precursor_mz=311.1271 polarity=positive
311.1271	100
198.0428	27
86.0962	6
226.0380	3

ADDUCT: [M+H]+
NEUTRAL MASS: 310.1197
CANDIDATE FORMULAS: C14H19ClN4O2 (+0.5 ppm), C20H19FS (+2.2 ppm), C10H20FN4O4P (-2.6 ppm), C9H20Cl2N8 (+3.3 ppm), C13H23ClO6 (+4.9 ppm); 23 CHNOPSFCl formulas within 5 ppm
FORMULA: C14H19ClN4O2
FRAGMENTS: 226.0380 C9H9ClN3O2+, 198.0428 C8H9ClN3O+, 86.0962 C5H12N+
RDBE: 7
GROUPS: amide; piperidine; morpholine; pyrimidine; aryl chloride
SMILES: O=C(C1CN(c2ncc(Cl)cn2)CCO1)N1CCCCC1
NAME: 4-(5-chloropyrimidin-2-yl)-2-(piperidine-1-carbonyl)morpholine
INSTRUMENT: Orbitrap ID-X
COLLISION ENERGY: NCE 20%
